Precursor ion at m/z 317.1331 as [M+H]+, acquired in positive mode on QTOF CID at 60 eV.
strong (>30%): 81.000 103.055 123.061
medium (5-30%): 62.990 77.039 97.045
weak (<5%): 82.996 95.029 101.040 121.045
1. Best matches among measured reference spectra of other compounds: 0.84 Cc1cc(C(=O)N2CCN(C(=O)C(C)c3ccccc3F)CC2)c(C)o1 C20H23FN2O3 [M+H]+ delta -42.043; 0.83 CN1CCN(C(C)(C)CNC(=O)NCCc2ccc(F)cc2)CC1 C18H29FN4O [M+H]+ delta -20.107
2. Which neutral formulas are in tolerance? C14H21FN2O3S (+0.4 ppm), C15H25O3PS (-1.2 ppm), C17H20N2O2S (+4.0 ppm), C12H18F2N6S (-7.4 ppm), C14H21F5S (-8.2 ppm); 52 CHNOPSFCl formulas within 10 ppm
3. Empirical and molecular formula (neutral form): C14H21FN2O3S
4. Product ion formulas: 123.061 C8H8F+, 103.055 C8H7+, 81.000 CH5O2S+
5. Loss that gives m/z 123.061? C6H14N2O3S
6. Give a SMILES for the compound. Cc1ccc(CNC(=O)NC(C)CCS(C)(=O)=O)cc1F
